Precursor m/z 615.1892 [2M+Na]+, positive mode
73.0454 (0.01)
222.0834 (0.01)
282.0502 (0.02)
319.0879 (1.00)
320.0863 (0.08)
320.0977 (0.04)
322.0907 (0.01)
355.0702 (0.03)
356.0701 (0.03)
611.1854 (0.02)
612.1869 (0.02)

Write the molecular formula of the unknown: C14H17FN2O2S. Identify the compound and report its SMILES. CSCc1cc(F)ccc1CNC(=O)C1CCC(=O)N1. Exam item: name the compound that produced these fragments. (2R)-N-({4-fluoro-2-[(methylsulfanyl)methyl]phenyl}methyl)-5-oxopyrrolidine-2-carboxamide. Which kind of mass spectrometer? Bruker timsTOF Pro 2. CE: 20 eV. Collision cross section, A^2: 233.3.
